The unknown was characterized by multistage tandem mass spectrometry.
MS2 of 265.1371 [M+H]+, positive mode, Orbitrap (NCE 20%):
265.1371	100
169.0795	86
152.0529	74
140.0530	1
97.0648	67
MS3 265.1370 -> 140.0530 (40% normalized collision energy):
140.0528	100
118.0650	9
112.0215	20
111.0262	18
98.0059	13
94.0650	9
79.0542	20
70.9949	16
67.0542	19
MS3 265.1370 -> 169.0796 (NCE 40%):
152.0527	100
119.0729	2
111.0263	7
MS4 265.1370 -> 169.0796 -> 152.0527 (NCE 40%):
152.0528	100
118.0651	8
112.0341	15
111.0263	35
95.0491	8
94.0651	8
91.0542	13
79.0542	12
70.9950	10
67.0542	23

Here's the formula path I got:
C14H21N2OS+ -(C7H11NO)-> C7H10NS+
C14H21N2OS+ -(C6H8O)-> C8H13N2S+ -(H3N)-> C8H10NS+
formula	C14H20N2OS
smiles	CC1(C)CC1C(=O)NCc1nc2c(s1)CCCC2
name	2,2-dimethyl-N-[(4,5,6,7-tetrahydro-1,3-benzothiazol-2-yl)methyl]cyclopropane-1-carboxamide
